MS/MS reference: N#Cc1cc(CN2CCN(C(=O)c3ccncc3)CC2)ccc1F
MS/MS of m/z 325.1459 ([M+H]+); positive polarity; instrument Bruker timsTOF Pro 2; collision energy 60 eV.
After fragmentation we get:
78.0338 <16> 79.0418 <86> 80.0493 <59> 93.0575 <12> 94.0651 <19> 107.0294 <34> 121.0767 <11> 134.0408 <100>
Ion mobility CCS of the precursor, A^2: 175.7
